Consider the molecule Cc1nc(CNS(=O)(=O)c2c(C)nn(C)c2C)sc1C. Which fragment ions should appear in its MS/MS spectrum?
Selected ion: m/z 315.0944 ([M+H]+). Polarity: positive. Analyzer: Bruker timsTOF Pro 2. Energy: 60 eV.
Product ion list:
70.9956; 0.26 / 82.0655; 0.03 / 85.0112; 0.18 / 86.0190; 0.91 / 99.0269; 0.06 / 109.0770; 0.05 / 111.0925; 0.27 / 114.0379; 0.03 / 126.0382; 1.00
CCS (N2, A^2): 171.0
